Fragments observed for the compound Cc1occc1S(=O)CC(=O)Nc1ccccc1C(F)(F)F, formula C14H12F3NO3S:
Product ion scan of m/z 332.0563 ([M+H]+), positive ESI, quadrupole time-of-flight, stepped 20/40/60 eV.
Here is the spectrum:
Product m/z I           label
168.0263    100
129.0009    88          C5H5O2S+
134.0607    67
187.9984    35
208.0045    31
206.0253    31
250.0151    30          C9H7F3NO2S+
234.0201    29          C9H7F3NOS+
186.0190    23
192.0094    22
166.0129    21
216.0298    21
97.0287     20
172.0032    19
182.0419    19
154.0468    16          C8H6F2N+
202.0481    13          C9H7F3NO+
161.0453    12
113.0058    10          C5H5OS+
106.0654    10          C7H8N+
CCS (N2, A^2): 164.3
